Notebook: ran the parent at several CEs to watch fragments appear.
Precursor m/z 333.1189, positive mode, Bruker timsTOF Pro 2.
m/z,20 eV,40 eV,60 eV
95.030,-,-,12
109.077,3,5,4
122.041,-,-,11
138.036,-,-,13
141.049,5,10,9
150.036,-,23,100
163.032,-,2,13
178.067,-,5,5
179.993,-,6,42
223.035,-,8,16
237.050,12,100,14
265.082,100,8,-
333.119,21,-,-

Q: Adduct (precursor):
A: [M+H]+
Q: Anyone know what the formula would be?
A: C16H17FN4OS
Q: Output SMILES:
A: C(C)n1c(SCCCn2ccnc2)nc2ccc(F)cc2c1=O
